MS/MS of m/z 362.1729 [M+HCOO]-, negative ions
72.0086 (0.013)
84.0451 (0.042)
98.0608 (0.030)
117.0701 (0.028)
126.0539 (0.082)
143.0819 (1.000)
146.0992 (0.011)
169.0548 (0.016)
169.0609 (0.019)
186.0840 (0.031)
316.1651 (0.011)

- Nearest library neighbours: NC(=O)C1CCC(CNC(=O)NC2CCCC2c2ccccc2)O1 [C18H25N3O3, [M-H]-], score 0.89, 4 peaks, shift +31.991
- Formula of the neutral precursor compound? C17H23N3O3
- Which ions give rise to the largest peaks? 143.0819 C6H11N2O2-; 98.0608 C5H8NO-; 84.0451 C4H6NO-
- What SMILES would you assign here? NC(=O)C1CCC(CNC(=O)N2CCc3ccccc3CC2)O1
- Instrument: Bruker timsTOF Pro 2
- Which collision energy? 40 eV
- CCS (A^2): 187.5
